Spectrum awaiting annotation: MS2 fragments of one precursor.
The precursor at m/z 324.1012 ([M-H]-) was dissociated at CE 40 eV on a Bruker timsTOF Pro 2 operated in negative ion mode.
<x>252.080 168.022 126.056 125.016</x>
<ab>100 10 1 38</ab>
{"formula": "C16H20ClNO4", "smiles": "Cc1c(Cl)cccc1C(=O)N(CCC(=O)O)CC1CCCO1"}
